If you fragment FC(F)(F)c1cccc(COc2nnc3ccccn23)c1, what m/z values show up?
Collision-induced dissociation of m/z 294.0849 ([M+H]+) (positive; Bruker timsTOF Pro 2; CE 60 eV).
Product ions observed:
strong (>30%): 109.045 159.042
medium (5-30%): 79.042 83.029 99.023 119.029 139.035
weak (<5%): 89.038 90.047 147.035
CCS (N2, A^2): 162.9
